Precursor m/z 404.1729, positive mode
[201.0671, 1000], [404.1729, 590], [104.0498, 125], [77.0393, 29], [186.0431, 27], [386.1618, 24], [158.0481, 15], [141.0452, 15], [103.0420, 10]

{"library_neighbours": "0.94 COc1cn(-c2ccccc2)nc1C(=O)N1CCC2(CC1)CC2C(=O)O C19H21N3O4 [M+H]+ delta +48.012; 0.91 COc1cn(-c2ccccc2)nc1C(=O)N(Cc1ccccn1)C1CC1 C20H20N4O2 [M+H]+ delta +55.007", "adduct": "[M+H]+", "candidate_formulas": "C11H26FN7O6S (+1.7 ppm), C22H21N5O3 (+2.9 ppm), C11H29N7O5S2 (-3.8 ppm), C16H22N9O2P (+5.5 ppm); 110 CHNOPSFCl formulas within 10 ppm", "formula": "C22H21N5O3", "fragments": "201.0671 C11H9N2O2+, 104.0498 C7H6N+", "smiles": "COc1cn(-c2ccccc2)nc1C(=O)Nc1cccc(OCCn2ccnc2)c1", "name": "N-{3-[2-(1H-imidazol-1-yl)ethoxy]phenyl}-4-methoxy-1-phenyl-1H-pyrazole-3-carboxamide", "instrument": "Bruker timsTOF Pro 2", "collision_energy": "20/40/60 eV combined", "ccs": "200.6"}
